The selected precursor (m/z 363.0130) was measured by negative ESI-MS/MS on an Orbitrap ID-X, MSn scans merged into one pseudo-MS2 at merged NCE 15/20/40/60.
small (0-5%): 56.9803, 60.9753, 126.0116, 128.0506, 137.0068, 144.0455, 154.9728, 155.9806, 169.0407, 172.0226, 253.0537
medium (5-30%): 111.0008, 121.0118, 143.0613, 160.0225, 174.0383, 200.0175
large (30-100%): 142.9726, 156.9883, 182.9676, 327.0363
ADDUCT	[M+Cl]-
NEUTRAL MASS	328.0437
CANDIDATE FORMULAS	C17H13ClN2OS (-0.3 ppm), C9H17ClN4O3S2 (+1.6 ppm), C15H9FN4O2S (+1.7 ppm), C10H4F4N8O (-2.5 ppm), C11H15Cl2F5O (+4.8 ppm); 47 CHNOPSFCl formulas within 5 ppm
FORMULA	C17H13ClN2OS
FRAGMENTS	327.0363 C17H12ClN2OS-, 182.9676 C8H4ClOS-, 156.9883 C7H6ClS-, 143.0613 C9H7N2-, 142.9726 C6H4ClS-
RDBE	12
GROUPS	amide, thioether, benzene ring, pyridine, aryl chloride
SMILES	O=C(CSc1ccc(Cl)cc1)Nc1cccc2ncccc12
